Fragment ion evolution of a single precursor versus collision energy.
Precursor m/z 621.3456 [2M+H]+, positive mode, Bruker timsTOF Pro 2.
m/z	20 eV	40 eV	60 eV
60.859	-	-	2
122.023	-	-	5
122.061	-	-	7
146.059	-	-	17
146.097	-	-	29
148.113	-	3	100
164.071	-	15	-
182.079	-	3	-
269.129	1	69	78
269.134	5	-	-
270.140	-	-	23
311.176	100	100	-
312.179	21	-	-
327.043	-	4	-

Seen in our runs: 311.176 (C19H23N2O2+) tops the low-energy scan, 148.113 (C10H14N+) tops the high-energy scan.
Annotate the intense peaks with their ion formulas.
311.176 C19H23N2O2+, 269.129 C16H17N2O2+, 164.071 C9H10NO2+, 148.113 C10H14N+, 146.097 C10H12N+, 146.059 C9H8NO+
Formula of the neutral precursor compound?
C19H22N2O2
Deduced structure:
Cc1cc2c(cc1C)N(C(=O)c1ncccc1OC(C)C)CC2
